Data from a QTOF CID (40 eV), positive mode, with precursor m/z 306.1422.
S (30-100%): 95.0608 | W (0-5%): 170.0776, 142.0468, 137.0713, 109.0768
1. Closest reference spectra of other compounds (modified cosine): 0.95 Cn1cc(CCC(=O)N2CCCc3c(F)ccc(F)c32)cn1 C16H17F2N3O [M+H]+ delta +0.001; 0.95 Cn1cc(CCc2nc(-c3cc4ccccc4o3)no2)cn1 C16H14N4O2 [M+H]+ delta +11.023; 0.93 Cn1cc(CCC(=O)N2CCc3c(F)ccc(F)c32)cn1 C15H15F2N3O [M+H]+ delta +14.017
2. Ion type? [M+H]+
3. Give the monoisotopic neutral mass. 305.1340
4. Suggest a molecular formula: C16H17F2N3O
5. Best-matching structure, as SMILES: Cn1cc(CCC(=O)N2CCCc3cc(F)cc(F)c32)cn1
